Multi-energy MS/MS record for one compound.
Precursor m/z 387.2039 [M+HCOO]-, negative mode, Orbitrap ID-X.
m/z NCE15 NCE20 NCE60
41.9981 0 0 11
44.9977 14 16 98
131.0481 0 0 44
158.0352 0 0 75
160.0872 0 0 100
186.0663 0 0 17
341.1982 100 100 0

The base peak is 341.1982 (C19H25N4O2-) when the collision energy is low and 160.0872 (C9H10N3-) when it is high.
Question: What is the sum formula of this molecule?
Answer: C19H26N4O2
Question: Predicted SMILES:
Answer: CCn1ncc2ccc(NC(=O)N3CCCC3C3CCOCC3)cc21
